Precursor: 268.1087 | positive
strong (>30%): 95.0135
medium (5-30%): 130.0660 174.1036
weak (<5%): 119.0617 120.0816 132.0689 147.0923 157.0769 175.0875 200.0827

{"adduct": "[M+H]+", "formula": "C15H13N3O2", "smiles": "Cc1cnn(-c2ccccc2)c1NC(=O)c1ccoc1", "instrument": "Bruker timsTOF Pro 2", "collision_energy": "40 eV", "ccs": "158.5"}
